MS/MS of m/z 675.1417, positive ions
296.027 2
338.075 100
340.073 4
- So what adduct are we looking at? [2M+H]+
- Provide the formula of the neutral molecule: C13H15N5O2S2
- Instrument: Bruker timsTOF Pro 2
- Collision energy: 20 eV
- Collision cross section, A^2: 236.6
